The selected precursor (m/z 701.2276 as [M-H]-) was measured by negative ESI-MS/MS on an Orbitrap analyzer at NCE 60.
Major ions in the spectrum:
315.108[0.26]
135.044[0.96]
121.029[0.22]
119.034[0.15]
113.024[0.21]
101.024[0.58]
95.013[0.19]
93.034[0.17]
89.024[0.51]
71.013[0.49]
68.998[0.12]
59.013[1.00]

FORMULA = C31H42O18
SMILES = CC=C1C(OC2OC(CO)C(O)C(O)C2O)OC=C(C(=O)OC)C1CC(=O)OCC1OC(OCCc2ccc(O)c(O)c2)C(O)C(O)C1O
NAME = Neonuezhenide
MAIN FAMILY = Oleaceae
